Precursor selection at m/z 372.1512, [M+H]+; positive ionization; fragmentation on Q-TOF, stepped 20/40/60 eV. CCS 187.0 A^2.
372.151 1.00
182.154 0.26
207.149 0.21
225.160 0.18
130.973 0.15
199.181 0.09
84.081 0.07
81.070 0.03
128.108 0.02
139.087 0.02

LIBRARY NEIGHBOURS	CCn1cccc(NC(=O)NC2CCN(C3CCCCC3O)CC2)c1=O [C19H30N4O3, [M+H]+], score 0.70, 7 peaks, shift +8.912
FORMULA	C17H26ClN3O2S
PRECURSOR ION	C17H27ClN3O2S+
SMILES	O=C(NCc1ccc(Cl)s1)NC1CCN(C2CCCCC2O)CC1
